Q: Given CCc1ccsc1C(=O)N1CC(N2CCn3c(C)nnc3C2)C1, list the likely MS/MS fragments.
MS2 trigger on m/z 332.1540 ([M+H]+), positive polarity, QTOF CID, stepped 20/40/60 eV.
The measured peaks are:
m/z 77.0386 (I 6), m/z 96.0558 (I 3), m/z 97.0108 (I 7), m/z 111.0266 (I 17), m/z 121.0109 (I 3), m/z 122.0716 (I 6), m/z 137.0823 (I 4), m/z 139.0216 (I 100), m/z 141.0180 (I 6), m/z 165.1135 (I 7), m/z 220.1200 (I 4), m/z 332.1547 (I 86)
